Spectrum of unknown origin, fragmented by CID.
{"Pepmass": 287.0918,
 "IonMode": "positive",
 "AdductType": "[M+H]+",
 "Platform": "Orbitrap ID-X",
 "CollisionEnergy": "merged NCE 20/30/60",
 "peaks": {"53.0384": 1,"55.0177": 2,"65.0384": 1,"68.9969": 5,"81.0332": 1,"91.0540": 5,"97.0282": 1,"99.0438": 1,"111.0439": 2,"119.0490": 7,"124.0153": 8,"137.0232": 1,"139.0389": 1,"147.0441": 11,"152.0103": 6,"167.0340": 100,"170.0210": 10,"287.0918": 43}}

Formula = C16H14O5
Name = Helichrysetin
Smiles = c1(C(=O)C=Cc2ccc(O)cc2)c(O)cc(O)cc1OC
Main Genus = Alpinia
